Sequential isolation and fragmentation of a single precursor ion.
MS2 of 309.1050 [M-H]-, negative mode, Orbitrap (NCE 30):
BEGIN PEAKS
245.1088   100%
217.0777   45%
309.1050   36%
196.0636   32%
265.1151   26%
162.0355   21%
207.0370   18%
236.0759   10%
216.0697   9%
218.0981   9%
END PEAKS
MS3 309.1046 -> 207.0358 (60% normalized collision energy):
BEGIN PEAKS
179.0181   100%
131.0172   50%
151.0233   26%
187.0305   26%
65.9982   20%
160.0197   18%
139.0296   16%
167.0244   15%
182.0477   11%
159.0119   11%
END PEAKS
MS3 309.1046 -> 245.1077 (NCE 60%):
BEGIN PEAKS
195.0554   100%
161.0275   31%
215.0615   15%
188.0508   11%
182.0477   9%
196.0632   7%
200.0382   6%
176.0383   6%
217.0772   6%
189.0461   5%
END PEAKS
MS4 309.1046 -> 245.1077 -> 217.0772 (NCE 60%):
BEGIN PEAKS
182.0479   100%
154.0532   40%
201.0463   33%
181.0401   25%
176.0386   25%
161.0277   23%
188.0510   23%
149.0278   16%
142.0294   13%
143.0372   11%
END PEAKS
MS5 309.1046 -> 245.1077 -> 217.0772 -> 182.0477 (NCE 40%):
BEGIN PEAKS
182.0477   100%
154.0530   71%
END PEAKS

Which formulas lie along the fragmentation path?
C15H15F2N2O3- -(CHFO2)-> C14H14FN2O- -(C2H4)-> C12H10FN2O- -(CH4F)-> C11H6N2O-
Which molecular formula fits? C15H16F2N2O3. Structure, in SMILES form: CCCNc1c(F)cc2c(=O)c(C(=O)O)cn(CC)c2c1F.
